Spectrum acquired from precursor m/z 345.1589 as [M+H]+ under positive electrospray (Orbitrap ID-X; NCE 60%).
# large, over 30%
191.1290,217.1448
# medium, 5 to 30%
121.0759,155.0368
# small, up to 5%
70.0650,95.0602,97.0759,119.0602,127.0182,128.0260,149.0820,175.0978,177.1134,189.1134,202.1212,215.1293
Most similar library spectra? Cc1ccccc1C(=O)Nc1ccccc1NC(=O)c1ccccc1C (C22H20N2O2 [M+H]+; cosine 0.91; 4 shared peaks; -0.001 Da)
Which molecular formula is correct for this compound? C17H21ClN6
Indicative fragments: 70.0650 = pyrrolinium (proline/pyrrolidine immonium)
RDBE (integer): 10
Propose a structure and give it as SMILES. c1nc(N2CCCC2)cc(N2CCN(c3ccncc3Cl)CC2)n1
What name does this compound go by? 4-[4-(3-CHLOROPYRIDIN-4-YL)PIPERAZIN-1-YL]-6-(PYRROLIDIN-1-YL)PYRIMIDINE
